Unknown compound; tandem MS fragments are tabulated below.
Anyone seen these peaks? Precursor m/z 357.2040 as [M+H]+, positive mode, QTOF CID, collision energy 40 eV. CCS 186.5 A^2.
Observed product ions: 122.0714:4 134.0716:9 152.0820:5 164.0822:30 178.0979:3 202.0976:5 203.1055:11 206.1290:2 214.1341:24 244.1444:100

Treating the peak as [M+H]+ leaves a neutral of 357.2040 - 1.0073 = 356.1967 Da.
formula_candidates=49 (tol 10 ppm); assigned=C18H24N6O2; error=+1.8 ppm; rdbe=10
Annotated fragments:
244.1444 C14H18N3O+, loss of C4H7N3O
214.1341 C13H16N3+, loss of C5H9N3O2
202.0976 C11H12N3O+, loss of C7H13N3O
178.0979 C9H12N3O+, loss of C9H13N3O
164.0822 C8H10N3O+, loss of C10H15N3O
152.0820 C7H10N3O+, loss of C11H15N3O
134.0716 C7H8N3+, loss of C11H17N3O2
122.0714 C6H8N3+, loss of C12H17N3O2
Pretty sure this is CCn1c(C2C(C3CC3)CCN2c2ncc3c(n2)CCOC3)n[nH]c1=O - formula checks out as C18H24N6O2.
